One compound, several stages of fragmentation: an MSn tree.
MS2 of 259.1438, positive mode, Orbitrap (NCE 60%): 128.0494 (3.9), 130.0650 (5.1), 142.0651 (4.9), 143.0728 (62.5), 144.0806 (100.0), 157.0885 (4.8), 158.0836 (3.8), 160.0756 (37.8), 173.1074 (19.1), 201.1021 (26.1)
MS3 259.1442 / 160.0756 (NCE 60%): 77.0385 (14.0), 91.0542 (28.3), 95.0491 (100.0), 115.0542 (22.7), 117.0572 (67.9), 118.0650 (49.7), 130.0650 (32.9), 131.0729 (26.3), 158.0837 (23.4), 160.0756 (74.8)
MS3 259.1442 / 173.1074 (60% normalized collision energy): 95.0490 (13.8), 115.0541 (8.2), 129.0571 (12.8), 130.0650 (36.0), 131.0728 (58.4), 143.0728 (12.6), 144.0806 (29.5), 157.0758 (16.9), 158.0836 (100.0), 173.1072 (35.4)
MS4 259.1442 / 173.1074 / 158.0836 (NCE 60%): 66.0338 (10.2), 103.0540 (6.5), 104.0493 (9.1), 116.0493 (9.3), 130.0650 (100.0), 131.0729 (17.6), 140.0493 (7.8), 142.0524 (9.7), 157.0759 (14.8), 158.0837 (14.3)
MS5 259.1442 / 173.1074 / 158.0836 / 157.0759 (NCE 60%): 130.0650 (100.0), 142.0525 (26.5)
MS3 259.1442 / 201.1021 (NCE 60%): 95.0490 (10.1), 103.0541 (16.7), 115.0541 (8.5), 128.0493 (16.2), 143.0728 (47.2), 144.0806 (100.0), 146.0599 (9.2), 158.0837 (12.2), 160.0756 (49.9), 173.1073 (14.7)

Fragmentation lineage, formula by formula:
C15H19N2O2+, minus C4H6O2 gives C11H13N2+, minus CH3 gives C10H10N2+, minus H gives C10H9N2+
C15H19N2O2+, minus C3H6O gives C12H13N2O+
Question: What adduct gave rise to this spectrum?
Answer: [M+H]+
Question: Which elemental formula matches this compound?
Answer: C15H18N2O2
Question: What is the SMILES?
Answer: c1(C(=O)N(C)C(C)CO)cc(C)nc2ccccc12
